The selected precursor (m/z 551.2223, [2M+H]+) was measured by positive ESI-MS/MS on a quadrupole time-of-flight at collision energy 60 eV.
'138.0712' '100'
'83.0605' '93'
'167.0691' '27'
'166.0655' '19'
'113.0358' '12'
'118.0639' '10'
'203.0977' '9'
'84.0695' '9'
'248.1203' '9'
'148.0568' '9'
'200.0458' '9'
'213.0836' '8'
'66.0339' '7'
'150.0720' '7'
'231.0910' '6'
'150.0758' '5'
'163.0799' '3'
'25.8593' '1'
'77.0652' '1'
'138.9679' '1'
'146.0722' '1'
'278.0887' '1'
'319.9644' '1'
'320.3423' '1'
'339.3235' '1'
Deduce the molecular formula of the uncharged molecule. C14H14FN3O2. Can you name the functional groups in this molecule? lactam; nitrile; benzene ring; piperazine; aryl fluoride. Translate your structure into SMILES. N#CCCC1NC(=O)C(Cc2cccc(F)c2)NC1=O.
